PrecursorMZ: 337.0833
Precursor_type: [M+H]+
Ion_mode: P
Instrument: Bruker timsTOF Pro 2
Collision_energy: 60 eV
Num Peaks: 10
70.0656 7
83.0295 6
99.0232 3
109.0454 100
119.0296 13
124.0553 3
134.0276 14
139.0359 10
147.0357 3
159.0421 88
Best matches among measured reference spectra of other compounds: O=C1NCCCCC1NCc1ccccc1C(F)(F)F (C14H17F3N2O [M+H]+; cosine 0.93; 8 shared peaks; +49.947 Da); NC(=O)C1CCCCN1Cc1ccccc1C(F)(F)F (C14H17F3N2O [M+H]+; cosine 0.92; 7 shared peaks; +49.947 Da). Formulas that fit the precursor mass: C13H15F3N2O3S (+1.4 ppm), C18H13ClN4O (-5.3 ppm), C8H14Cl2N10O (+9.3 ppm); 104 CHNOPSFCl formulas within 10 ppm. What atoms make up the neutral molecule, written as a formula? C13H15F3N2O3S. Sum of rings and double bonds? 6. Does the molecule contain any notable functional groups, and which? amide, sulfonamide, benzene ring, trifluoromethyl. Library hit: 2-(1,1-dioxo-1lambda6,2-thiazolidin-2-yl)-N-{[4-(trifluoromethyl)phenyl]methyl}acetamide. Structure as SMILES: O=C(CN1CCCS1(=O)=O)NCc1ccc(C(F)(F)F)cc1.
